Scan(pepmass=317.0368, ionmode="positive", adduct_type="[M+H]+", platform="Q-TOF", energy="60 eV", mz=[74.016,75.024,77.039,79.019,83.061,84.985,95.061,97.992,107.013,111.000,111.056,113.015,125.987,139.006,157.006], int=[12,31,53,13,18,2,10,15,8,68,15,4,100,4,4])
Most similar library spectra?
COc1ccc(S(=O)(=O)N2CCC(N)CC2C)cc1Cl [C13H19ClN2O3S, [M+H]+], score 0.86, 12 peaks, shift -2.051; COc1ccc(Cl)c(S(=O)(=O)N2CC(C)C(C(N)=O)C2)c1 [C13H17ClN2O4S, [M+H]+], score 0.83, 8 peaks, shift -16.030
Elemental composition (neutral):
C12H13ClN2O4S
Report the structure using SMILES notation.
COc1ccc(S(=O)(=O)NCCc2cnoc2)cc1Cl
Compound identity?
3-chloro-4-methoxy-N-[2-(1,2-oxazol-4-yl)ethyl]benzene-1-sulfonamide
